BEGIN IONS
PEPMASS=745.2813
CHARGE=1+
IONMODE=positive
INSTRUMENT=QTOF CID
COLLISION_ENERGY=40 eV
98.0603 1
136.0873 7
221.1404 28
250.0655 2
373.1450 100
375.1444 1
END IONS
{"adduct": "[2M+H]+", "formula": "C17H20N6O2S", "smiles": "Cn1c(CN2CCOCC2c2nc(-c3cccs3)no2)nnc1C1CC1"}
